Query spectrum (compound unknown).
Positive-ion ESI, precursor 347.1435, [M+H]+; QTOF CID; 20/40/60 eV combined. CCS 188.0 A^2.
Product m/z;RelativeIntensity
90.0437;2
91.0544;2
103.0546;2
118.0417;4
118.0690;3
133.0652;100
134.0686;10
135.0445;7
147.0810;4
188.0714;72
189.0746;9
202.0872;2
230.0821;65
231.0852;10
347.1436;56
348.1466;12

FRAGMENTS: 230.0821 C13H12NO3+, 188.0714 C11H10NO2+
FORMULA: C18H22N2O3S
RDBE: 9
GROUPS: amide; methoxy; thioether; benzene ring
SMILES: COc1ccc(-c2cnc(CCC(=O)N3CCCSCC3)o2)cc1
